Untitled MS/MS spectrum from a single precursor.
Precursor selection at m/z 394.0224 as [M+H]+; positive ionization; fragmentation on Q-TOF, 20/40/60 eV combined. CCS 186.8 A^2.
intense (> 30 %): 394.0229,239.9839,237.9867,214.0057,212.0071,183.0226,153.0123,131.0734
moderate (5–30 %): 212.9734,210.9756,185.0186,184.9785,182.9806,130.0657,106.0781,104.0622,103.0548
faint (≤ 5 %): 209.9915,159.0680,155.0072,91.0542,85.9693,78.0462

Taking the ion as [M+H]+, the neutral mass is 394.0224 - 1.0073 = 393.0151 Da.
The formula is C16H16BrN3O2S (+1.2 ppm, RDBE 10).
Explaining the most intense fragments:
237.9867 C10H9BrNO+, loss of C6H8N2OS
212.0071 C9H11BrN+, loss of C7H6N2O2S
182.9806 C8H8Br+, loss of C8H9N3O2S
153.0123 C6H5N2OS+, loss of C10H12BrNO
131.0734 C9H9N+, loss of C7H8BrN2O2S
130.0657 C9H8N+, loss of C7H9BrN2O2S
106.0781 C8H10+, loss of C8H7BrN3O2S
104.0622 C8H8+, loss of C8H9BrN3O2S
103.0548 C8H7+, loss of C8H10BrN3O2S
Bond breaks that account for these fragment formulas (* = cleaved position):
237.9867 *C(=O)N1Cc2ccc(C)c(Br)c2C1
212.0071 *N1Cc2ccc(C)c(Br)c2C1
153.0123 *Nc1nc2c(s1)COCC2
131.0734 *c1c(C)ccc2c1CN(*)C2
So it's c12c(ccc(C)c1Br)CN(C(=O)Nc1nc3c(s1)COCC3)C2, which fits C16H16BrN3O2S.
